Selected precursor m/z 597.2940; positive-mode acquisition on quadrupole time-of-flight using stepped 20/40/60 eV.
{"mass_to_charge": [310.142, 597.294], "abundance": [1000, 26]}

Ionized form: [2M+Na]+
Calculate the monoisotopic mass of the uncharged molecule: 287.1521
State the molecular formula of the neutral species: C17H21NO3
